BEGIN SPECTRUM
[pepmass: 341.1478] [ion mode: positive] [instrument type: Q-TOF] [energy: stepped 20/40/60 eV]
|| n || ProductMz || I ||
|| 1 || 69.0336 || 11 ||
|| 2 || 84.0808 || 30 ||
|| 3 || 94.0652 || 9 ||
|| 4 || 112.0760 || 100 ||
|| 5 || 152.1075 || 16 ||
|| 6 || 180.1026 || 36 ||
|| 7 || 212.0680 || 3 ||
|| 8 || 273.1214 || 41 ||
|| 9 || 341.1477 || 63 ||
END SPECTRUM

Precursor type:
[M+H]+
Which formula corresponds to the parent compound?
C17H19F3N2O2
Q: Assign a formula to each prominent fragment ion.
273.1214 C13H16F3N2O+; 180.1026 C10H14NO2+; 112.0760 C6H10NO+
Characteristic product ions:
84.0808 = tetrahydropyridinium (piperidine type)
Any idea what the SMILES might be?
O=C(Nc1cccc(C(F)(F)F)c1)C1CCN(C(=O)C2CC2)CC1
So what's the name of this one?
1-cyclopropanecarbonyl-N-[3-(trifluoromethyl)phenyl]piperidine-4-carboxamide
